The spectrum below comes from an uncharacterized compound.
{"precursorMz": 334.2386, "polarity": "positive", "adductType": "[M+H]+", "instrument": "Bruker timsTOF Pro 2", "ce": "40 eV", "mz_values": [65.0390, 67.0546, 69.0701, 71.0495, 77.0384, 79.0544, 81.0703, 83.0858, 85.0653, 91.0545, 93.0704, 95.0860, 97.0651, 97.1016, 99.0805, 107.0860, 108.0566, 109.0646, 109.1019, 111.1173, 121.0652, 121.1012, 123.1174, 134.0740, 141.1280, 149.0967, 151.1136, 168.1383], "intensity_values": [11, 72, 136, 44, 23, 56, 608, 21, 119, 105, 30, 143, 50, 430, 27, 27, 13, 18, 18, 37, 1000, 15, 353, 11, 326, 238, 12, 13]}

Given [M+H]+, one obtains M = 334.2386 - 1.0073 = 333.2313 Da.
Filtering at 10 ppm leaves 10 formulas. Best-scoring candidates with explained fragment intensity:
C13H31N7OS +0.7 ppm, 63%
C20H31NO3 +2.8 ppm, 97%
C14H32N5O2P +5.9 ppm, 64%
C13H28FN7O2 +7.4 ppm, 65%
C15H29F2N5O -8.1 ppm, 65%
Looks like C20H31NO3 is the answer: fragments fit, +2.8 ppm, RDBE 6.
Working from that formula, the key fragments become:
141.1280 C9H17O+, loss of C11H15NO2
123.1174 C9H15+, loss of C11H17NO3
121.0652 C8H9O+, loss of C12H23NO2
97.1016 C7H13+, loss of C13H19NO3
81.0703 C6H9+, loss of C14H23NO3
Fragment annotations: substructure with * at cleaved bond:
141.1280 *C(C)(C)CC1CCOCC1
121.0652 *Cc1cccc(OC)c1
Record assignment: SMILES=COc1cccc(CC(C)NC(=O)C(C)(C)CC2CCOCC2)c1; formula=C20H31NO3
